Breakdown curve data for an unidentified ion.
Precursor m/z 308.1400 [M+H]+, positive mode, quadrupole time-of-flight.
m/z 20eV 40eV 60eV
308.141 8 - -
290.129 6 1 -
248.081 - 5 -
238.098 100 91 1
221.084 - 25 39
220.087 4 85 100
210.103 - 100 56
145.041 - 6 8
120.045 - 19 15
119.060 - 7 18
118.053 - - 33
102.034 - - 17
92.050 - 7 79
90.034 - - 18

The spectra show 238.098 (C14H12N3O+) as the strongest signal at low energy, with 220.087 (C14H10N3+) taking its place at high energy.
{"formula": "C18H17N3O2", "smiles": "c1cccc2[nH]c(=O)c(-c3ccccc3NC(=O)C(C)C)nc12"}
